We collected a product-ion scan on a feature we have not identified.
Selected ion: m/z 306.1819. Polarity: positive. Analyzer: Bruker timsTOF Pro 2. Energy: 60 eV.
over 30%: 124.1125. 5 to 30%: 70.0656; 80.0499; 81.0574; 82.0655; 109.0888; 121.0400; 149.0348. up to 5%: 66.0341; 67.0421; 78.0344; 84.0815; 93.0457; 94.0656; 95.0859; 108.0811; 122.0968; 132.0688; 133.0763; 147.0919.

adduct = [M+H]+
neutral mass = 305.1739
precursor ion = C16H24N3O3+
fragments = 149.0348 C7H5N2O2+; 124.1125 C8H14N+; 80.0499 C5H6N+
diagnostic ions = 70.0656 = pyrrolinium (proline/pyrrolidine immonium)
formula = C16H23N3O3
rdbe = 7
groups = ester; amide; methoxy; tertiary amine; pyrrolidine
smiles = O=C(OC)c1[nH]c(C)cc1NC(=O)C(C1CC1)N1CCCC1
